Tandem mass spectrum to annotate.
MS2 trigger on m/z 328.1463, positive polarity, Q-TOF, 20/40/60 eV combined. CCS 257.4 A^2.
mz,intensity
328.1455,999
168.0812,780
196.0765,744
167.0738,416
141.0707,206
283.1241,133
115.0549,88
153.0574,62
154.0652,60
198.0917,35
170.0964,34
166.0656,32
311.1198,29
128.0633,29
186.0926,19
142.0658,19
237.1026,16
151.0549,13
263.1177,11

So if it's [M+H]+, the molecule itself is 328.1463 - 1.0073 = 327.1390 Da.
Elemental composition C18H18FN3O2 (+2.2 ppm, RDBE 11), picked from 41 formulas within 10 ppm.
With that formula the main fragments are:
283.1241 C17H16FN2O+, loss of formamide (or NH3 + CO) (CH3NO)
198.0917 C13H12NO+, loss of C5H7FN2O
170.0964 C12H12N+, loss of C6H7FN2O2
168.0812 C12H10N+, loss of C6H9FN2O2
166.0656 C12H8N+, loss of C6H11FN2O2
154.0652 C11H8N+, loss of C7H11FN2O2
153.0574 C11H7N+, loss of C7H12FN2O2
Substructure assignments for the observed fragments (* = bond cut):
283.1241 *C1CC(F)CN1C(=O)c1cncc(-c2cccc(C)c2)c1
198.0917 *C(=O)c1cncc(-c2cccc(C)c2)c1
170.0964 *c1cncc(-c2cccc(C)c2)c1
168.0812 *c1cncc(-c2cccc(C)c2)c1
These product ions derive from Cc1cccc(-c2cncc(C(=O)N3CC(F)CC3C(N)=O)c2)c1, molecular formula C18H18FN3O2.
